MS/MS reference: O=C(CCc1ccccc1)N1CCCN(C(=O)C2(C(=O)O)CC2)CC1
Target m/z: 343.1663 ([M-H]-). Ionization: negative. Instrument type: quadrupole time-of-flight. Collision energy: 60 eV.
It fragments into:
(70.067, 8)[C4H8N-] (83.050, 54)[C5H7O-] (84.046, 52)[C4H6NO-] (103.055, 16)[C8H7-] (110.062, 100)[C6H8NO-] (131.050, 5)[C9H7O-] (141.103, 8)[C7H13N2O-] (148.077, 6)[C9H10NO-]
